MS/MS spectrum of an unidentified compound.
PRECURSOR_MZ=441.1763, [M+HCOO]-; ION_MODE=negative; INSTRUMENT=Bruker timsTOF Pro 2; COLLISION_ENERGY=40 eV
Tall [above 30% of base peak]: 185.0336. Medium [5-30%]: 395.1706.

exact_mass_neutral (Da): 396.1773. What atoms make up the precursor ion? C20H24F3N4O4-. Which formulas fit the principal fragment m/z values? 395.1706 C19H22F3N4O2-, 185.0336 C8H4F3N2-. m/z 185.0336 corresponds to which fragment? C8H4F3N2-. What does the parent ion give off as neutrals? CH2O2 (formic acid from the adduct) to 395.1706. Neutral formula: C19H23F3N4O2. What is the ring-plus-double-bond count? 9. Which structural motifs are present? amide; tertiary amine; pyridine; pyrrolidine; imidazole; trifluoromethyl. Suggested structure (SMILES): O=C(NCC1(N2CCCC2)CCOCC1)c1ccc2nc(C(F)(F)F)cn2c1.
